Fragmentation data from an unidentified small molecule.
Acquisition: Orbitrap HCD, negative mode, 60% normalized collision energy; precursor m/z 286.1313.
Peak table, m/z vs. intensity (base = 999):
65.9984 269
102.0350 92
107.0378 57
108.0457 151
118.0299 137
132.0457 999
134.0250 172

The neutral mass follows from [M-H]- as 286.1313 + 1.0073 = 287.1386 Da.
Searched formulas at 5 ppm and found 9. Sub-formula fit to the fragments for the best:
C14H17N5O2 +1.2 ppm, 100%
C11H18FN5O3 -2.8 ppm, 100%
C14H25NOS2 +2.9 ppm, 25%
C9H18ClN9 +4.2 ppm, 5%
C12H22N3O3P -4.5 ppm, 100%
Fragment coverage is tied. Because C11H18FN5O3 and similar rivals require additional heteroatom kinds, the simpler C14H17N5O2 is chosen (+1.2 ppm; RDBE 9).
Explained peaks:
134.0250 C7H4NO2-, loss of C7H12N4
118.0299 C7H4NO-, loss of C7H12N4O
108.0457 C6H6NO-, loss of C8H10N4O
107.0378 C6H5NO-, loss of C8H11N4O
102.0350 C7H4N-, loss of C7H12N4O2
Everything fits c1c(C(=O)Nc2ccccc2O)nnn1C1CCNCC1, a C14H17N5O2 molecule.
